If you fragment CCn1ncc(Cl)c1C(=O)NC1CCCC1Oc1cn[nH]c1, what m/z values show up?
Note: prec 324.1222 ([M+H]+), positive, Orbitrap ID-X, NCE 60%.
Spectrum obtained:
SMALL, ≤ 5 % | 67.0540 [C5H7+], 84.0805 [C5H10N+]
MEDIUM, 5–30 % | 72.9837, 85.0394 [C3H5N2O+]
LARGE, > 30 % | 128.9849 [C4H2ClN2O+], 146.9956, 157.0163 [C6H6ClN2O+]
